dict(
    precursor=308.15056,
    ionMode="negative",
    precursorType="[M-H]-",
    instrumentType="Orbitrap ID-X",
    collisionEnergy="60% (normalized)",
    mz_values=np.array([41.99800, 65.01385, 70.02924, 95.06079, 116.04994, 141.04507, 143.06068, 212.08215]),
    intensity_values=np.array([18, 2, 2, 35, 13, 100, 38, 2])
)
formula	C17H19N5O
groups	amide; benzene ring; indole; pyrazole
smiles	Cc1cc(C)n(CCC(=O)NN=Cc2c[nH]c3ccccc23)n1
